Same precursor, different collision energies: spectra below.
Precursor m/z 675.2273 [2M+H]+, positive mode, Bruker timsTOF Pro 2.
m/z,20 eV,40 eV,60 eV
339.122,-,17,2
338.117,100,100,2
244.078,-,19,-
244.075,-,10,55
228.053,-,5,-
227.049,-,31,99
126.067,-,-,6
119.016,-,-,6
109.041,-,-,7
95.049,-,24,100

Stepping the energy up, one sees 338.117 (C15H20N3O4S+) lose its lead to 95.049 (C6H7O+).
1. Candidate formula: C15H19N3O4S
2. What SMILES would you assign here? Cc1c(C(=O)NCCc2ccco2)cnn1C1CCS(=O)(=O)C1
